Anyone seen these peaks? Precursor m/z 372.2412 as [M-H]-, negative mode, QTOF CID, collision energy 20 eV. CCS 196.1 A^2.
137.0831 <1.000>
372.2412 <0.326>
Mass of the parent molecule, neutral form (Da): 373.2478
Candidate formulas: C20H31N5O2 (+1.9 ppm), C15H29F2N9 (-7.8 ppm), C17H32F5N3 (-8.5 ppm); 20 CHNOPSFCl formulas within 10 ppm
Determine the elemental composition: C20H31N5O2
Annotate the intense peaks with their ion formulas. 137.0831 C6H9N4-
Annotated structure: CN(C)c1cc(NC(=O)C2CCC(NC(=O)CC3CCCC3)CC2)ncn1
